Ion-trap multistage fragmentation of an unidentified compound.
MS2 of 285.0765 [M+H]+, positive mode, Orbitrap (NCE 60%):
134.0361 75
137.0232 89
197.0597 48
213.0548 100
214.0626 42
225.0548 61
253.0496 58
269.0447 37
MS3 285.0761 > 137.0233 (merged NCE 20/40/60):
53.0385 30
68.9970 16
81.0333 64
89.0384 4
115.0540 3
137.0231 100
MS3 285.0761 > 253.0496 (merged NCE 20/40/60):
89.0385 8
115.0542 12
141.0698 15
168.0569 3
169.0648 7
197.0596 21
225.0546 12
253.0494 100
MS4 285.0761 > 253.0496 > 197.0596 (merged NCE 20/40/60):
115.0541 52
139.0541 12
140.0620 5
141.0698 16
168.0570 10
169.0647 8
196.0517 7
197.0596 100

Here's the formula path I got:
C16H13O5+ -(CH4O)-> C15H9O4+ -(C2O2)-> C13H9O2+
What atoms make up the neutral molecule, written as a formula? C16H12O5. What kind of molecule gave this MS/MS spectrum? Phenylpropanoids and polyketides > Isoflavonoids. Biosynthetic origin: Shikimates and Phenylpropanoids > Isoflavonoids. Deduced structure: o1cc(-c2ccc(O)c(OC)c2)c(=O)c2ccc(O)cc12. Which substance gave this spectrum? 3'-Methoxydaidzein.
